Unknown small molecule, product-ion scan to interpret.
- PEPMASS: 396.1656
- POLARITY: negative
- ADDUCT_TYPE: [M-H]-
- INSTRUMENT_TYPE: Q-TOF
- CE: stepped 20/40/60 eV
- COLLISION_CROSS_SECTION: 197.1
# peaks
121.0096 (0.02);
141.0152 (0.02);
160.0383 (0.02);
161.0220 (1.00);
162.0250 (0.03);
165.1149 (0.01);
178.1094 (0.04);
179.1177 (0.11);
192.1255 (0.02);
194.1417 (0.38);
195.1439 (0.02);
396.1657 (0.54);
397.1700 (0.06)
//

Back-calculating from [M-H]-, 396.1656 + 1.0073 yields a neutral mass of 397.1729 Da.
10 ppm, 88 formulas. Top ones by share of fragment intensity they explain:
C18H22F3N5O2 +0.8 ppm, 97%
C15H23F4N5O3 -2.1 ppm, 97%
C14H24N9O3P -2.8 ppm, 97%
C16H27F3N3O3P -3.4 ppm, 97%
C21H21F2N5O +3.7 ppm, 97%
In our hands C18H22F3N5O2 and C15H23F4N5O3 covered the product ions equally; we went with C18H22F3N5O2 (+0.8 ppm, RDBE 9).
Main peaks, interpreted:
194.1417 C9H16N5-, loss of C9H5F3O2
178.1094 C8H12N5-, loss of C10H9F3O2
161.0220 C7H4F3O-, loss of C11H17N5O
Here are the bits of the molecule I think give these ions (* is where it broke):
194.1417 *N1CCC(c2nc(N(C)C)n[nH]2)CC1
161.0220 *Oc1cccc(C(F)(F)F)c1
Identification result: 1-{4-[3-(dimethylamino)-1H-1,2,4-triazol-5-yl]piperidin-1-yl}-2-[3-(trifluoromethyl)phenoxy]ethan-1-one (C18H22F3N5O2) with SMILES CN(C)c1n[nH]c(C2CCN(C(=O)COc3cccc(C(F)(F)F)c3)CC2)n1.
A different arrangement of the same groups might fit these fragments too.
